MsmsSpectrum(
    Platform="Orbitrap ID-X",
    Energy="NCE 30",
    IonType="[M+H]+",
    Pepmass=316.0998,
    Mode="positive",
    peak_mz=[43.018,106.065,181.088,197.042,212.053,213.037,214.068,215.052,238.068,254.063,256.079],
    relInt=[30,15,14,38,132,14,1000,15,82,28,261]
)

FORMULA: C17H17NO3S
GROUPS: ester; amide; benzene ring
SMILES: CC(=O)Nc1ccc(Sc2ccccc2COC(C)=O)cc1
